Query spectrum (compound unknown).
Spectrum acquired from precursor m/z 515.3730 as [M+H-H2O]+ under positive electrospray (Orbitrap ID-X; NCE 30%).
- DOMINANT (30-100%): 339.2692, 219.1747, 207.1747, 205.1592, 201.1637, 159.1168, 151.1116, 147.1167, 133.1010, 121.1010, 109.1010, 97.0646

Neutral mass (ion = [M+H-H2O]+): 515.3730 + 17.0033 = 532.3763 Da.
40 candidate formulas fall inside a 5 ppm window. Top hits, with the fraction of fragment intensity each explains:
C32H52O6 -0.2 ppm, 100%
C30H54F2O3S +0.2 ppm, 100%
C33H48N4O2 -2.7 ppm, 100%
C30H51F3O4 +4.4 ppm, 100%
C28H48N6O4 +4.9 ppm, 100%
Fragment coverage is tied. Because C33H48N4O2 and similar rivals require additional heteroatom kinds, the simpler C32H52O6 is chosen (-0.2 ppm; RDBE 7).
My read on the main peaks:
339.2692 C24H35O+, loss of C8H16O4
219.1747 C15H23O+, loss of C17H28O4
201.1637 C15H21+, loss of C17H30O5
159.1168 C12H15+, loss of C20H36O5
151.1116 C10H15O+, loss of C22H36O4
147.1167 C11H15+, loss of C21H36O5
133.1010 C10H13+, loss of C22H38O5
121.1010 C9H13+, loss of C23H38O5
97.0646 C6H9O+, loss of C26H42O4
Fragment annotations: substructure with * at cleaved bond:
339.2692 *C(C)C1=C2CC(*)C3C4(C)CCC(=O)C(C)(C)C4CCC3(C)C2(C)CC1
151.1116 *CC1C(*)(C)CCC(=O)C1(C)C
97.0646 *CCC(=O)C(*)(C)C
Is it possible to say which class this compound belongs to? Prenol lipids / Triterpenoids
Family-level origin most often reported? Alismataceae
Pretty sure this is alisol A 24-acetate, C32H52O6, SMILES CC(=O)OC(C(O)CC(C)C1=C2CC(O)C3C4(C)CCC(=O)C(C)(C)C4CCC3(C)C2(C)CC1)C(C)(C)O.
